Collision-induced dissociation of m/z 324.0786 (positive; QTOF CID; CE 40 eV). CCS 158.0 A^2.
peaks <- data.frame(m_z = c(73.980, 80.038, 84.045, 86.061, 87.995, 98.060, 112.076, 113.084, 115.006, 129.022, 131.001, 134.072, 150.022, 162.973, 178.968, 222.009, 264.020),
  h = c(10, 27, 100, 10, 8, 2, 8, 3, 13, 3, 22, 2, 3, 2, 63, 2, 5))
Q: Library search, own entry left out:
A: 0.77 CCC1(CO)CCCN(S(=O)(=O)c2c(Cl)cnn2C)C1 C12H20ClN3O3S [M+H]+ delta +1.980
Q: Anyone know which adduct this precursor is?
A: [M+H]+
Q: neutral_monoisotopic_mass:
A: 323.0707
Q: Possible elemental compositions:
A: C11H18ClN3O4S (+2.1 ppm), C8H16ClF2N3O6 (+5.4 ppm), C11H15ClFN3O5 (+9.0 ppm); 75 CHNOPSFCl formulas within 10 ppm
Q: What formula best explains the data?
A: C11H18ClN3O4S
Q: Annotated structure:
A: COCCC1COCCN1S(=O)(=O)c1c(Cl)cnn1C
Q: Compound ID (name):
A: 4-[(4-chloro-1-methyl-1H-pyrazol-5-yl)sulfonyl]-3-(2-methoxyethyl)morpholine
